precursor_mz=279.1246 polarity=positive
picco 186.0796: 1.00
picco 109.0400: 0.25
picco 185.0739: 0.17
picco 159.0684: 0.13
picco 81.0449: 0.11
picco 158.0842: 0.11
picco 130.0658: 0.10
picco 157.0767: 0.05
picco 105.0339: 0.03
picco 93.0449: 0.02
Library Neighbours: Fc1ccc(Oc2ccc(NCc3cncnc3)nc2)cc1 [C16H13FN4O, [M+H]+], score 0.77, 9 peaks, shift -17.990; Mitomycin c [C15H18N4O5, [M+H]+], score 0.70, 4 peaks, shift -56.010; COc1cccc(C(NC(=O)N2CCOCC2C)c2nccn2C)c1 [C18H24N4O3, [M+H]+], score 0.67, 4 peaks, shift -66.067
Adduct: [M+H]+
Candidate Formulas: C16H14N4O (+2.0 ppm), C16H22S2 (+3.7 ppm), C8H18F4N4S (-5.4 ppm), C10H16F2N4O3 (-6.2 ppm), C11H20FN2O3P (-8.0 ppm); 21 CHNOPSFCl formulas within 10 ppm
Formula: C16H14N4O
Fragments: 186.0796 C11H10N2O+; 109.0400 C5H5N2O+; 81.0449 C4H5N2+
Groups: benzene ring; pyridine; pyrimidine
Smiles: c1ccc(Oc2ccc(NCc3cncnc3)nc2)cc1
Name: 5-phenoxy-N-[(pyrimidin-5-yl)methyl]pyridin-2-amine
Instrument: Bruker timsTOF Pro 2
Collision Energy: 40 eV
Ccs: 170.3
